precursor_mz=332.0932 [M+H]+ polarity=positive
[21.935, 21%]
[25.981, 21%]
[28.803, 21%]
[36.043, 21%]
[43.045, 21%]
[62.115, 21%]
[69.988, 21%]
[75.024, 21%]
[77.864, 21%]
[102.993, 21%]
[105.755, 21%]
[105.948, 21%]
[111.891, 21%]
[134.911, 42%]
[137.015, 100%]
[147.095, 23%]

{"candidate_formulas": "C14H19Cl2N3O2 (+1.5 ppm), C7H16Cl2FN9O (+6.1 ppm), C14H14N5O3P (+7.5 ppm); 75 CHNOPSFCl formulas within 10 ppm", "formula": "C14H19Cl2N3O2", "fragments": "75.024 C6H3+", "smiles": "CNC(=O)CCN(C)C(=O)NC(C)c1ccc(Cl)cc1Cl", "name": "3-({[(1S)-1-(2,4-dichlorophenyl)ethyl]carbamoyl}(methyl)amino)-N-methylpropanamide", "instrument": "Bruker timsTOF Pro 2", "collision_energy": "60 eV", "ccs": "255.1"}
